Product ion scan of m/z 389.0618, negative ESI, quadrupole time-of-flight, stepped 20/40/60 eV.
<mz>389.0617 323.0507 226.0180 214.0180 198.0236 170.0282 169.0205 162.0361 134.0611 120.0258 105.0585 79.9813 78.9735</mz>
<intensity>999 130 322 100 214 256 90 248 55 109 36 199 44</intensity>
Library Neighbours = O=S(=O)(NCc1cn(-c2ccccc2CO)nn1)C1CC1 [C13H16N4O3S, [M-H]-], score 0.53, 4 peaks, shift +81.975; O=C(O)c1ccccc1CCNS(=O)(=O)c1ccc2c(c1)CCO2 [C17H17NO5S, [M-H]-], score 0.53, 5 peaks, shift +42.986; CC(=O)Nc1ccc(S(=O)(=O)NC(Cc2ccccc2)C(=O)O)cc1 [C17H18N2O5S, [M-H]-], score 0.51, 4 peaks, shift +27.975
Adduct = [M-H]-
Formula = C18H15FN2O5S
Fragments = 226.0180 C9H8NO4S-, 214.0180 C8H8NO4S-, 170.0282 C7H8NO2S-, 162.0361 C9H5FNO-, 79.9813 H2NO2S-
Groups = ester, sulfonamide, benzene ring, aryl fluoride
Smiles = Cc1ccc(S(N)(=O)=O)cc1C(=O)OCc1ncc(-c2ccc(F)cc2)o1
Name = [5-(4-fluorophenyl)-1,3-oxazol-2-yl]methyl 2-methyl-5-sulfamoylbenzoate
